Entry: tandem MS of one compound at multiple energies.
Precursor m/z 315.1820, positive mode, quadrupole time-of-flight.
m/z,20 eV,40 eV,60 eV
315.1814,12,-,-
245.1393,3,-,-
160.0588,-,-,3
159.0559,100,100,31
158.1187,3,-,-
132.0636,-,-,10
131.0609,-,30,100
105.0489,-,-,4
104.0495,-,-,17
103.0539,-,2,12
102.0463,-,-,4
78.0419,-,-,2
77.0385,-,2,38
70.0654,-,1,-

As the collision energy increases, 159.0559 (C9H7N2O+) gives way to 131.0609 (C8H7N2+) as the dominant ion.
{"adduct": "[M+H]+", "fragments": "159.0559 C9H7N2O+, 131.0609 C8H7N2+, 104.0495 C7H6N+, 77.0385 C6H5+", "formula": "C17H22N4O2", "smiles": "Cc1c(C(=O)NC2CCN(C(=O)C(C)C)C2)ccc2[nH]ncc12"}
